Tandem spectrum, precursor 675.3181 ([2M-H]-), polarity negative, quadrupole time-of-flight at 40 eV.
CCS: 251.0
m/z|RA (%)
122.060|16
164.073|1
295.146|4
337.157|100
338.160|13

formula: C20H22N2O3
fragments: 337.157 C20H21N2O3-; 295.146 C18H19N2O2-; 122.060 C7H8NO-
smiles: CC(=O)N1CC(CCC(=O)Nc2cc(C)ccc2O)c2ccccc21
